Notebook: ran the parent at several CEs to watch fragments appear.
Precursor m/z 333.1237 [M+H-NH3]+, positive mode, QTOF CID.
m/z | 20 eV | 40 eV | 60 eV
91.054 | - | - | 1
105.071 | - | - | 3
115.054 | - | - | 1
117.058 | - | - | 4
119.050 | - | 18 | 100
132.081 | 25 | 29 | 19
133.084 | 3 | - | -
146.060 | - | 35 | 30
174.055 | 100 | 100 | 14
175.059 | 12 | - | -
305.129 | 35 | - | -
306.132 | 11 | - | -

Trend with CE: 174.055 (C10H8NO2+) dominant early, 119.050 (C8H7O+) dominant late.
FRAGMENTS	305.129 C19H17N2O2+, 174.055 C10H8NO2+, 146.060 C9H8NO+, 132.081 C9H10N+, 119.050 C8H7O+
FORMULA	C20H19N3O3
SMILES	COc1ccc2cc(C(=O)N3CCc4ccccc4C3C(N)=O)[nH]c2c1
